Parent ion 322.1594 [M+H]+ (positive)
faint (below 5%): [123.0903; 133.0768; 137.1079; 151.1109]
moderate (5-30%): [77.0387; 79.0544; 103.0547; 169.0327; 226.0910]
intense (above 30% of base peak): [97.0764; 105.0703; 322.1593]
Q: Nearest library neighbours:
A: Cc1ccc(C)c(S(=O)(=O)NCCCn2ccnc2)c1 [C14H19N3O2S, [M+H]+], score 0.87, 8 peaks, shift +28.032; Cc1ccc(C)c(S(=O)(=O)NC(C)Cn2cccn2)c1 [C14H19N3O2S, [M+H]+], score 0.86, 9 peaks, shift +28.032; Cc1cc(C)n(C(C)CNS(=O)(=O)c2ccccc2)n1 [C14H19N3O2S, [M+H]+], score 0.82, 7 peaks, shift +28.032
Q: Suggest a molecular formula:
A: C16H23N3O2S
Q: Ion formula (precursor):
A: C16H24N3O2S+
Q: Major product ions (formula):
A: 169.0327 C8H9O2S+, 105.0703 C8H9+, 103.0547 C8H7+, 97.0764 C5H9N2+, 77.0387 C6H5+
Q: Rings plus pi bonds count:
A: 7
Q: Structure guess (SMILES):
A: Cc1cc(C)n(C(C)CNS(=O)(=O)c2ccc(C)c(C)c2)n1
Q: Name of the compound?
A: N-[2-(3,5-Dimethyl-pyrazol-1-yl)-propyl]-3,4-dimethyl-benzenesulfonamide
Q: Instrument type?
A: Bruker timsTOF Pro 2
Q: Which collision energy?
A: stepped 20/40/60 eV
Q: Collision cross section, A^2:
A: 177.0
